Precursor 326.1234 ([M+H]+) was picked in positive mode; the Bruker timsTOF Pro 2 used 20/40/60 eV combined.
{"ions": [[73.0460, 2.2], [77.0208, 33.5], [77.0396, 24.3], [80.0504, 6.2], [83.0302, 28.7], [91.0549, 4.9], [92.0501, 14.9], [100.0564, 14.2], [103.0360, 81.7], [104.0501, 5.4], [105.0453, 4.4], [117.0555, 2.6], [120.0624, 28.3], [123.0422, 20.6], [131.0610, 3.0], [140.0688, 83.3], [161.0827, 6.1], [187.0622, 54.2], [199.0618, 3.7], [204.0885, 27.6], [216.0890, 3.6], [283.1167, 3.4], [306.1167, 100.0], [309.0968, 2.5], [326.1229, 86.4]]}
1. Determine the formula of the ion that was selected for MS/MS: C14H15F3N5O+
2. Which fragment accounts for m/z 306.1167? C14H14F2N5O+
3. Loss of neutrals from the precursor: FH (hydrogen fluoride) to 306.1167
4. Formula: C14H14F3N5O
5. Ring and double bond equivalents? 9
6. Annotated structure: O=C(NCC1CC1C(F)(F)F)Nc1cnn(-c2ccccc2)n1
